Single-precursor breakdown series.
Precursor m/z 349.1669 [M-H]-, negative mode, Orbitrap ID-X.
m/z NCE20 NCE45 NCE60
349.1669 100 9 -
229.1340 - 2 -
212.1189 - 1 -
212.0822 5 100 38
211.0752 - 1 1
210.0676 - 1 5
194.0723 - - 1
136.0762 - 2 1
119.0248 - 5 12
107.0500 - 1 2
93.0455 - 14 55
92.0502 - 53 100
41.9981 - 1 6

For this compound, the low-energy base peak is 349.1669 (C20H21N4O2-) and the high-energy base peak is 92.0502 (C6H6N-).
Determine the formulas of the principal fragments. 212.0822 C12H10N3O-; 119.0248 C6H3N2O-; 93.0455 C5H5N2-; 92.0502 C6H6N-
Molecular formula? C20H22N4O2
Resolved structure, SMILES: C1(C(=O)Nc2ccc(C(=O)Nc3cccnc3)cc2)CC12CCNCC2
